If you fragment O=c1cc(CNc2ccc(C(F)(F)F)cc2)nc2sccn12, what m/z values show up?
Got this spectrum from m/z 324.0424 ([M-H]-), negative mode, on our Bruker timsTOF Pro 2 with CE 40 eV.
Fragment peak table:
mz,intensity,formula
123.0030,8,
159.0411,12,
160.0372,11,C7H5F3N-
203.0265,6,
266.0530,100,
324.0431,6,C14H9F3N3OS-
